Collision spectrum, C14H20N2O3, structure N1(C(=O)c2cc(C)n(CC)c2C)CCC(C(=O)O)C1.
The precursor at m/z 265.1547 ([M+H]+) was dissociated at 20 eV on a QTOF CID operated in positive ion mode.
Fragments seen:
- Dominant [>30%]: 150.0918 [C9H12NO+] / 265.1546 [C14H21N2O3+] / 142.0500 [C6H8NO3+]
- Intermediate [5-30%]: 70.0649 [C4H8N+] / 98.0605 [C5H8NO+] / 114.0551 [C5H8NO2+]
- Minor [<5%]: 124.0399 [C6H6NO2+]
Ion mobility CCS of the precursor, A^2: 161.4
